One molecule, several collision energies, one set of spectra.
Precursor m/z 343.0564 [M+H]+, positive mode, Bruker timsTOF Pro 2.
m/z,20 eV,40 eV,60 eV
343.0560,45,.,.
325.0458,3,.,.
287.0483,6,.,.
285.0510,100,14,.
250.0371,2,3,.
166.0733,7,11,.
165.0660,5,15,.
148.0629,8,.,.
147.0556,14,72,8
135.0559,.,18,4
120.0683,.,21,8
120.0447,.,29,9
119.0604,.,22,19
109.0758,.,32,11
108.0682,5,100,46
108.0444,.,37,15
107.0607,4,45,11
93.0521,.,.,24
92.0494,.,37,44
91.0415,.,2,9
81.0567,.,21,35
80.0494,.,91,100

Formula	C14H12F2N2O4S
Smiles	c1(NS(=O)(=O)c2ccc(F)c(F)c2)cccc(NC(=O)CO)c1
